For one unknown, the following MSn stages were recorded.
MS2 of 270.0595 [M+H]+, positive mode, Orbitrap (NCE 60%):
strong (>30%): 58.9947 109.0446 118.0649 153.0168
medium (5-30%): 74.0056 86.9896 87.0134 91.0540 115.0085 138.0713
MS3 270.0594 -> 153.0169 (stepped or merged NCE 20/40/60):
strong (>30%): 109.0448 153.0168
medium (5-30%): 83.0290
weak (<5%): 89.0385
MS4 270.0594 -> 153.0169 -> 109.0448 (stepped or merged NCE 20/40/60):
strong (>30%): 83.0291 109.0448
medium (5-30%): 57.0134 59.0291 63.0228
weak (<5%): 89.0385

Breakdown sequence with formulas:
C12H13FNO3S+ -(C4H7NO3)-> C8H6FS+ -(CS)-> C7H6F+
formula: C12H12FNO3S
smiles: O=C(O)C1CSC(Cc2ccccc2F)C(=O)N1
